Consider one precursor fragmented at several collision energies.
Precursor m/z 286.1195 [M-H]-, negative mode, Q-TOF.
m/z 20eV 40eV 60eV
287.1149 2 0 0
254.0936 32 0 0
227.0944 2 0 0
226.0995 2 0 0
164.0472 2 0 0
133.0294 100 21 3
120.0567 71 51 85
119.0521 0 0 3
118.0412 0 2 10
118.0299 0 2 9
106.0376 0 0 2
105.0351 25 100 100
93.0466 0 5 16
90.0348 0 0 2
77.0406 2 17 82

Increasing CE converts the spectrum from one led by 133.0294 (C8H5O2-) to one led by 105.0351 (C7H5O-).
Fragments	254.0936 C14H12N3O2-, 133.0294 C8H5O2-, 120.0567 C6H6N3-, 105.0351 C7H5O-, 93.0466 C5H5N2-, 77.0406 C6H5-
Formula	C15H17N3O3
Smiles	COC(C(=O)N1CCc2[nH]ncc2C1)c1ccc(O)cc1
